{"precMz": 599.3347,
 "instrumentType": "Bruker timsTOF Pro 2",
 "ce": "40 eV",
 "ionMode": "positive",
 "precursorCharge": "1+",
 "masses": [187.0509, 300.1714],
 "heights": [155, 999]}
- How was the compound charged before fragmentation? [2M+H]+
- What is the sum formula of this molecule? C17H21N3O2
- Double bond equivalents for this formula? 9
- Top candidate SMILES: CC1CCCN(C(=O)c2cccc(-n3cc[nH]c3=O)c2)CC1
